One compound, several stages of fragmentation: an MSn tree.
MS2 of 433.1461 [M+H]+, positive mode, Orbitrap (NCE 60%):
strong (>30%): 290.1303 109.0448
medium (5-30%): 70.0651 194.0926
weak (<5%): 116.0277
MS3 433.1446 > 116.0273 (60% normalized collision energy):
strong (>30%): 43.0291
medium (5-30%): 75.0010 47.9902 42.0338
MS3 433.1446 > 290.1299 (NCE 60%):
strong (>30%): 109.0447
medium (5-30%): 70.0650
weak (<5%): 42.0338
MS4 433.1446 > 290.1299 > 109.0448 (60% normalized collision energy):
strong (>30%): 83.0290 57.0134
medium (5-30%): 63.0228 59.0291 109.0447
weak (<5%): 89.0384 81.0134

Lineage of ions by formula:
C19H22FN6O3S+ -(C16H16FN3O3)-> C3H6N3S+
C19H22FN6O3S+ -(C4H5N3OS)-> C15H17FN3O2+ -(C8H11N3O2)-> C7H6F+
Q: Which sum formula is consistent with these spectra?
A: C19H21FN6O3S
Q: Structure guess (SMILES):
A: Cc1nnc(NC(=O)CN2CCC3(CC2)NC(=O)N(Cc2ccc(F)cc2)C3=O)s1
